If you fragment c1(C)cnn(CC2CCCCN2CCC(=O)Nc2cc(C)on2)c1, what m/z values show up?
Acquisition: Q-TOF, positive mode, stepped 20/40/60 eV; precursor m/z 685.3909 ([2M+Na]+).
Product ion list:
mass | Rel. Int. % | annotation
175.049 | 12 | C9H7N2O2+
192.150 | 5 | C11H18N3+
354.190 | 100 | C17H25N5NaO2+
CCS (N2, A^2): 273.1
